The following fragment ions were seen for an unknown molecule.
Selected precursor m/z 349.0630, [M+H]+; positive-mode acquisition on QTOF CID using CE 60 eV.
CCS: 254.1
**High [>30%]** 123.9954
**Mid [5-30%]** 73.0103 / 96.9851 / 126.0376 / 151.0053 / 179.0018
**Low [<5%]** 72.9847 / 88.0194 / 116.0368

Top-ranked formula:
C14H13ClN6OS
Structure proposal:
Cc1csc(C(C)NC(=O)c2ccc(-n3cnnn3)cc2Cl)n1
